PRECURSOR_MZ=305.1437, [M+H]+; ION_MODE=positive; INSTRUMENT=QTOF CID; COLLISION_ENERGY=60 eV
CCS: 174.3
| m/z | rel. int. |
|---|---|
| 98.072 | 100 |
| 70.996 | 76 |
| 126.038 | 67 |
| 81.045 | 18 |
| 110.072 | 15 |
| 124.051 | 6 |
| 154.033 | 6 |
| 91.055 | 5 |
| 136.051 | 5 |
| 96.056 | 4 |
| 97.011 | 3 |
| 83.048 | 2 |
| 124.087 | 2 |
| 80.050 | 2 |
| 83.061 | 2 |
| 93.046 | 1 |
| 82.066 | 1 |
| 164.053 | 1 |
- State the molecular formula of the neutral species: C15H20N4OS
- Elucidated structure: CCc1nc(CC(=O)Nc2c(C)cnn2CC2CC2)cs1
- Name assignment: N-[1-(cyclopropylmethyl)-4-methyl-1H-pyrazol-5-yl]-2-(2-ethyl-1,3-thiazol-4-yl)acetamide
